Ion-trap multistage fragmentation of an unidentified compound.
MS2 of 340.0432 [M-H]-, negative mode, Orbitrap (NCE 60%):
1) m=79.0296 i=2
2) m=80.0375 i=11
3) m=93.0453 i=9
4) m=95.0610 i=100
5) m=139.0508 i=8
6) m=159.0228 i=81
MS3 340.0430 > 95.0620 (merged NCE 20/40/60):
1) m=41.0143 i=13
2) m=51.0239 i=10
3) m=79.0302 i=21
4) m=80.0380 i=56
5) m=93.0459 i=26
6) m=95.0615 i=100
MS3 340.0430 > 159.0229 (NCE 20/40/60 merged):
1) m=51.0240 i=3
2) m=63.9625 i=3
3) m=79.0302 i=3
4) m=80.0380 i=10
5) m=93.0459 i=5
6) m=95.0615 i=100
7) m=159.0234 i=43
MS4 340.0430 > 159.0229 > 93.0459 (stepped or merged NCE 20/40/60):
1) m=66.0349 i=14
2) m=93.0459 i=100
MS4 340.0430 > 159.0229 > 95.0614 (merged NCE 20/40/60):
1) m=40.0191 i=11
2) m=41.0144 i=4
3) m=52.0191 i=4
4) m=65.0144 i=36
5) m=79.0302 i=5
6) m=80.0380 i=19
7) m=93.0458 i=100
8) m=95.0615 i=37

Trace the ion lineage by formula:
C13H14N3O4S2- -(C8H7NO4S2)-> C5H7N2-
C13H14N3O4S2- -(C8H7NO2S)-> C5H7N2O2S- -(H2O2S)-> C5H5N2-
C13H14N3O4S2- -(C8H7NO2S)-> C5H7N2O2S- -(O2S)-> C5H7N2-
Anyone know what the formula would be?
C13H15N3O4S2
Please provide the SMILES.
Cc1c(S(=O)(=O)N2CCc3sccc3C2C(=O)O)cnn1C
